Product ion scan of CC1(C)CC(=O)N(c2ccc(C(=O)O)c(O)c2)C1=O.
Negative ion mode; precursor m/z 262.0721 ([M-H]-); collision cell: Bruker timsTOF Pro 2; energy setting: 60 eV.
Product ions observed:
strong (>30%): 107.0379 [C6H5NO-] 108.0456 [C6H6NO-]
medium (5-30%): 90.0351 [C6H4N-] 110.0247 [C5H4NO2-] 118.0300 [C7H4NO-] 134.0247 [C7H4NO2-] 174.0563 [C10H8NO2-]
weak (<5%): 91.0186 [C6H3O-]
Collision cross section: 159.4
